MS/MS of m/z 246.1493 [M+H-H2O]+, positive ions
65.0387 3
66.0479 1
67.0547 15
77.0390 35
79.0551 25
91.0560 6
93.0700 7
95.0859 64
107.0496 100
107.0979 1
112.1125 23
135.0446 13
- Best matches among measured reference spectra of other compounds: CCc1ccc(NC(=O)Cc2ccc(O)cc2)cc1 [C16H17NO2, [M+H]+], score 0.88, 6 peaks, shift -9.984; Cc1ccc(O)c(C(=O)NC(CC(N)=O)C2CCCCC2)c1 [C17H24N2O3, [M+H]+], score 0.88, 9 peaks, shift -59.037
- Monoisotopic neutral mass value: 263.1521
- Molecular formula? C15H21NO3
- Interpreted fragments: 135.0446 C8H7O2+, 112.1125 C7H14N+, 107.0496 C7H7O+, 95.0859 C7H11+, 93.0700 C7H9+, 79.0551 C6H7+, 77.0390 C6H5+, 67.0547 C5H7+
- Can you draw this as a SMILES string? C1CCCC(O)(CNC(=O)Cc2ccccc2O)C1
- So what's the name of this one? N-[(1-hydroxycyclohexyl)methyl]-2-(2-hydroxyphenyl)acetamide
- Instrument: Bruker timsTOF Pro 2
- Collision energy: 40 eV
- Collision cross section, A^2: 162.4
